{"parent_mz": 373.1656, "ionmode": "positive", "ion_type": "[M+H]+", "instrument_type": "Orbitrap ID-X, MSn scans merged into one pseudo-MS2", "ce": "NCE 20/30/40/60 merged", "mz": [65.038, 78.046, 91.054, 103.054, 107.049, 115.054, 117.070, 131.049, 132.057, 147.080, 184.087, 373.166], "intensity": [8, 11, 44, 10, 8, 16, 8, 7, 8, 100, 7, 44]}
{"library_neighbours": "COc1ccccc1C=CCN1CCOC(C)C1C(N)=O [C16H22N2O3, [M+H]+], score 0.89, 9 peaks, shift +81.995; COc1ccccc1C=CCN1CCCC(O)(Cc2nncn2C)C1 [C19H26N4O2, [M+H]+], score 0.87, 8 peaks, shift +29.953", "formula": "C22H20N4O2", "fragments": "147.080 C10H11O+; 117.070 C9H9+; 115.054 C9H7+; 107.049 C7H7O+; 103.054 C8H7+; 91.054 C7H7+; 78.046 C6H6+; 65.038 C5H5+", "smiles": "COc1ccc(C2(c3nc(-c4cccc(-c5ccnn5C)c4)no3)CC2)cc1"}
